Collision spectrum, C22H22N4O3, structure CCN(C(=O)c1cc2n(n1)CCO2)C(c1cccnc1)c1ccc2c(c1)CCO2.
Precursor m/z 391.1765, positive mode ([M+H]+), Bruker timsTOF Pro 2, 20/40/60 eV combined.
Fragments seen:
m/z (Th)              relative abundance    annotation
-----------------------------------------------------------------
167.073               12                    C12H9N+
180.081               3                     C13H10N+
181.089               3                     C13H11N+
182.097               6                     C13H12N+
192.081               3                     C14H10N+
193.088               2
209.084               3                     C12H9N4+
210.092               100                   C14H12NO+
391.178               3                     C22H23N4O3+
CCS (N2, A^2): 202.2
